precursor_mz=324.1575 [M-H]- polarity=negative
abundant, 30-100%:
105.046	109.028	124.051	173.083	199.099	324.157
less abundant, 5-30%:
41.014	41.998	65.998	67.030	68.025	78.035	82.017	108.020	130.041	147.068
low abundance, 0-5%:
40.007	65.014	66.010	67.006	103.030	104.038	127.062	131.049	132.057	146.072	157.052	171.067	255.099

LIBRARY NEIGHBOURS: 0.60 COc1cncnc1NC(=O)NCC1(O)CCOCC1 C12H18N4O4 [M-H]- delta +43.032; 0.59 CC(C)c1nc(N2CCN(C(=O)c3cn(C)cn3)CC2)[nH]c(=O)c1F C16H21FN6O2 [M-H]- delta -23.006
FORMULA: C16H19N7O
FRAGMENTS: 199.099 C11H11N4-; 173.083 C9H9N4-; 109.028 C4H3N3O-
SMILES: c12cc(C)[nH]c1c(N1CCN(c3cc(OC)ncn3)CC1)ncn2
INSTRUMENT: Orbitrap ID-X, MSn scans merged into one pseudo-MS2
COLLISION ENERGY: merged NCE 20/40/45/60
